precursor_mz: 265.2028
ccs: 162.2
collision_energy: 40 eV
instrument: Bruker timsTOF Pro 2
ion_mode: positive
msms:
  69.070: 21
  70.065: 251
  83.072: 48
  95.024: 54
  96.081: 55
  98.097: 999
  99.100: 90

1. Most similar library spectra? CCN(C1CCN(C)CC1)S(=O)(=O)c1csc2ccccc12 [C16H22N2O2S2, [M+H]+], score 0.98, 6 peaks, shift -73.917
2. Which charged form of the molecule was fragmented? [M+H]+
3. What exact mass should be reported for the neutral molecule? 264.1950
4. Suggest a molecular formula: C14H24N4O
5. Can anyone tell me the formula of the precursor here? C14H25N4O+
6. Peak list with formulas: 98.097 C6H12N+, 96.081 C6H10N+, 95.024 C4H3N2O+, 83.072 C5H9N+, 70.065 C4H8N+
7. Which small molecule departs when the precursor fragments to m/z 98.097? C8H13N3O
8. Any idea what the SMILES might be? CC(C)CN(C(=O)c1cc[nH]n1)C1CCN(C)CC1
